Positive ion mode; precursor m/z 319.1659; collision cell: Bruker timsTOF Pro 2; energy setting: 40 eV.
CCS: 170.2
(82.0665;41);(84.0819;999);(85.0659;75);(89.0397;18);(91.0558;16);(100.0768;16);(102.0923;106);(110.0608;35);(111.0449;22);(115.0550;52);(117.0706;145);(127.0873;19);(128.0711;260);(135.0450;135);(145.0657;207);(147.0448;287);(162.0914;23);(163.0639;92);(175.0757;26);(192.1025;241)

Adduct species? [M+H]+
Which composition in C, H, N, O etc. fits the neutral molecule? C17H22N2O4
Substructure-indicative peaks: 84.0819 = tetrahydropyridinium (piperidine type)
Assigned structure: O=C(NCC1(c2ccc3c(c2)OCO3)CC1)N1CCCC(O)C1
